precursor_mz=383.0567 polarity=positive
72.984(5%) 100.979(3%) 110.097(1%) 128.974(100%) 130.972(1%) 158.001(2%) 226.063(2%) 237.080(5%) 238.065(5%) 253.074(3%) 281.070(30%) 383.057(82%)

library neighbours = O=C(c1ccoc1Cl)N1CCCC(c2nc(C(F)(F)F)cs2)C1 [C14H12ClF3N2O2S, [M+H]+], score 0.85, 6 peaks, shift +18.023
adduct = [M+H]+
candidate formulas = C9H15F4N4O4PS (+1.7 ppm), C17H16Cl2N2O4 (+1.9 ppm), C9H18F3N4O3PS2 (-4.1 ppm), C10H17F2O11P (+4.6 ppm), C9H12F6N6S2 (+6.6 ppm); 202 CHNOPSFCl formulas within 10 ppm
formula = C17H16Cl2N2O4
fragments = 281.070 C13H14ClN2O3+; 238.065 C12H13ClNO2+; 237.080 C12H14ClN2O+; 128.974 C5H2ClO2+; 72.984 C3H2Cl+
smiles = O=C(c1ccc(Cl)o1)N1CC2CCCN(C(=O)c3ccc(Cl)o3)C2C1
instrument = Bruker timsTOF Pro 2
collision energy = stepped 20/40/60 eV
ccs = 183.2
